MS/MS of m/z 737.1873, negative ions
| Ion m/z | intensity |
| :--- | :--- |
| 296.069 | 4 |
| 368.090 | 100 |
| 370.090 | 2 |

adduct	[2M-H]-
formula	C17H20ClNO6
fragments	368.090 C17H19ClNO6-, 296.069 C14H15ClNO4-
groups	carboxylic acid; amide; benzene ring; aryl chloride
name	3-[1-(8-chloro-2,3-dihydro-1,4-benzodioxin-6-yl)-N-(oxan-4-yl)formamido]propanoic acid
smiles	O=C(O)CCN(C(=O)c1cc(Cl)c2c(c1)OCCO2)C1CCOCC1
instrument	Bruker timsTOF Pro 2
collision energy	20 eV
ccs	258.6
